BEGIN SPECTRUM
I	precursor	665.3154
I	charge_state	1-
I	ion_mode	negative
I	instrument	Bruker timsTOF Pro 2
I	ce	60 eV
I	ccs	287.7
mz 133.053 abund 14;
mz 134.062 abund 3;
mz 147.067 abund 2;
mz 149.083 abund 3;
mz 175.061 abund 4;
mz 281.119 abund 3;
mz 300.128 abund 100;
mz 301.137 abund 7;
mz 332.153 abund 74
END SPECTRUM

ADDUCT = [2M-H]-
FORMULA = C16H20FN5O2
FRAGMENTS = 332.153 C16H19FN5O2-
SMILES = COC1CN(CC(=O)NCc2ccccc2F)CC1c1c[nH]nn1
